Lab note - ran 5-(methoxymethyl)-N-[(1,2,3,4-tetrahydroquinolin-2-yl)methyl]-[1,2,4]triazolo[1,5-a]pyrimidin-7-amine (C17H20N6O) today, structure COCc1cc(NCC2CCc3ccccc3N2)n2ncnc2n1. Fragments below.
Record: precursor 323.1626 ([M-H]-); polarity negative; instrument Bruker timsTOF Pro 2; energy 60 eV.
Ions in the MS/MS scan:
pic 82.028 / 51, pic 83.036 / 60, pic 108.044 / 29, pic 134.047 / 59 C5H4N5-, pic 135.031 / 53, pic 136.038 / 100, pic 163.050 / 61 C6H5N5O-, pic 163.061 / 38 C7H7N4O-
CCS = 185.7
